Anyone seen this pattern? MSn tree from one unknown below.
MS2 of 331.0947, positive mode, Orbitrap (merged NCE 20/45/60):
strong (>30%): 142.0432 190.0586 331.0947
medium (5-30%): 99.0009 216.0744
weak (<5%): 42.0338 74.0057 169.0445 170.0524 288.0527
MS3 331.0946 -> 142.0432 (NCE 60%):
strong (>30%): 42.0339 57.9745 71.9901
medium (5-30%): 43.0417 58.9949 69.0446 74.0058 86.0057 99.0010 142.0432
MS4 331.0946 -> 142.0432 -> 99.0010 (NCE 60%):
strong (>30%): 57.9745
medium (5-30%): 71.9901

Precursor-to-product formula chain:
C12H14F3N6S+ -(C7H6F3N3)-> C5H8N3S+ -(C2H5N)-> C3H3N2S+
Question: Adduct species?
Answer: [M+H]+
Question: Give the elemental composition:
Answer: C12H13F3N6S
Question: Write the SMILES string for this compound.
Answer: Cc1nnc(N2CCN(c3nccc(C(F)(F)F)n3)CC2)s1
